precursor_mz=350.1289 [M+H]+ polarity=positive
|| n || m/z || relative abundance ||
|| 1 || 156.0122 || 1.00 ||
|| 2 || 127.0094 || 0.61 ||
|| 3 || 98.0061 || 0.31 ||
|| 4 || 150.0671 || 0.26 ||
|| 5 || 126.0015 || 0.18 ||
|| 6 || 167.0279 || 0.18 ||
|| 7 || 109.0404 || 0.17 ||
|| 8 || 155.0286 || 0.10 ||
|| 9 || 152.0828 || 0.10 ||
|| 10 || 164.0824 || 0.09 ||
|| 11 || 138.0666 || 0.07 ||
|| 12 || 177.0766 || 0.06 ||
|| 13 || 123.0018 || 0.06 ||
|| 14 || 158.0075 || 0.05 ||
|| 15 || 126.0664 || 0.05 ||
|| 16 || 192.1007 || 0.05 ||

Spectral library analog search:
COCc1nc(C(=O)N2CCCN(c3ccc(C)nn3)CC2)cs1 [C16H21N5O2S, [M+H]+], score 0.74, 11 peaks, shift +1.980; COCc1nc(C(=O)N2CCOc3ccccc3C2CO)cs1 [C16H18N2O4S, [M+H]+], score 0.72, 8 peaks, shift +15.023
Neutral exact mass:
349.1209
Formulas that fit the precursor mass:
C11H22ClF2N3O5 (+0.1 ppm), C15H19N5O3S (+2.2 ppm), C11H19N5O8 (-5.0 ppm); 79 CHNOPSFCl formulas within 10 ppm
Anyone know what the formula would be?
C15H19N5O3S
Main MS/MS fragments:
167.0279 C7H7N2OS+; 156.0122 C6H6NO2S+; 150.0671 C7H8N3O+; 126.0015 C5H4NOS+; 98.0061 C4H4NS+
SMILES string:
COCc1nc(C(=O)N2CCN(c3nccc(OC)n3)CC2)cs1
Molecule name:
4-methoxy-2-{4-[2-(methoxymethyl)-1,3-thiazole-4-carbonyl]piperazin-1-yl}pyrimidine
MS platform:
Bruker timsTOF Pro 2
Which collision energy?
60 eV
Collision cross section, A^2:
173.0
